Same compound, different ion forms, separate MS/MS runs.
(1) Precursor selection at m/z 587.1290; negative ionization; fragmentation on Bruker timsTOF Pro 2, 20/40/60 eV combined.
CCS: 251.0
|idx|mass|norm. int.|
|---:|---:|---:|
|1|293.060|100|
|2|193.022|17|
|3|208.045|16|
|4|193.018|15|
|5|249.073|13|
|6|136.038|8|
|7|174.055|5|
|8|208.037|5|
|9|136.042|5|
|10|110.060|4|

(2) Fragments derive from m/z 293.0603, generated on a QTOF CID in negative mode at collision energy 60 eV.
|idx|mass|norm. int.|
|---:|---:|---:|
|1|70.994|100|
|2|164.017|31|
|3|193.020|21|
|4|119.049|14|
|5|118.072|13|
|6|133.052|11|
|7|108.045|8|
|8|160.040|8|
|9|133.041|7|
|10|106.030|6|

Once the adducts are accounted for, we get 294.0681 from 587.1290 as [2M-H]-; 294.0676 from 293.0603 as [M-H]-.
Question: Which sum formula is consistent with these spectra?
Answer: C13H14N2O4S
Question: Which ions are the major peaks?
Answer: from the [2M-H]- precursor, 293.060 C13H13N2O4S-, 136.042 C7H6NO2-, 110.060 C6H8NO-
Question: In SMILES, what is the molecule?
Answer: Cc1nc(C)c(C(=O)NCc2cc(C(=O)O)c(C)o2)s1
